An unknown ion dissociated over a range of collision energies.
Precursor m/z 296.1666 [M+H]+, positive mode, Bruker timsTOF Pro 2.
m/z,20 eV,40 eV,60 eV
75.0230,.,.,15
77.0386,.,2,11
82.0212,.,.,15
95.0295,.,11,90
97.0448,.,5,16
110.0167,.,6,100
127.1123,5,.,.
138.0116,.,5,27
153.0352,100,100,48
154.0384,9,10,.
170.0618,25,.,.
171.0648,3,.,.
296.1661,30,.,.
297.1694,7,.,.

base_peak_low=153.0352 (C8H6FO2+); base_peak_high=110.0167 (C6H3FO+)
1. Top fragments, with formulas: 170.0618 C8H9FNO2+, 153.0352 C8H6FO2+, 138.0116 C7H3FO2+, 110.0167 C6H3FO+, 97.0448 C6H6F+, 95.0295 C6H4F+, 82.0212 C5H3F+, 77.0386 C6H5+
2. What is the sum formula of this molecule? C16H22FNO3
3. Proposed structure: CCC(NC(=O)c1cc(F)ccc1OC)C1CCOCC1
